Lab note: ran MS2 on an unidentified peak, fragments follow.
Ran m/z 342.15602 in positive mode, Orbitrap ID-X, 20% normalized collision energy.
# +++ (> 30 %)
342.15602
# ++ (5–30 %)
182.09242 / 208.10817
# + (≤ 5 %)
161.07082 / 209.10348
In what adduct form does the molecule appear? [M+H]+
Write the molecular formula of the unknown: C17H19N5O3
What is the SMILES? COc1cc(OC)nc(N2CCN(c3nc4ccccc4o3)CC2)n1
